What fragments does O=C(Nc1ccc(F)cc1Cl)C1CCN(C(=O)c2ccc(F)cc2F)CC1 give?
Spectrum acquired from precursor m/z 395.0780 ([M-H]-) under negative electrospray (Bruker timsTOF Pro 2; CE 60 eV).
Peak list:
Major (above 30% of base peak): 93.0147 [C6H2F-] / 113.0207 [C6H3F2-] / 144.0024 [C6H4ClFN-] | Moderate (5-30%): 108.0256 [C6H3FN-] | Minor (below 5%): 92.0518 / 133.0451 / 145.0395 / 210.0573 [C13H8NO2-]
